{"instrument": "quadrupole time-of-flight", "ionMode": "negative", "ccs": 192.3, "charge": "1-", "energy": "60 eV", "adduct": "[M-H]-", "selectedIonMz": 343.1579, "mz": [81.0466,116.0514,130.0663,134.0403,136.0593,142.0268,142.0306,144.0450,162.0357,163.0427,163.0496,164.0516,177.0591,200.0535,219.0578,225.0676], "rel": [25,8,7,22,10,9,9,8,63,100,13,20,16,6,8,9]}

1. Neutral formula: C18H21FN4O2
2. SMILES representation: Cc1nccn1CC(C)CNC(=O)c1cc2c(cc1F)NC(=O)CC2
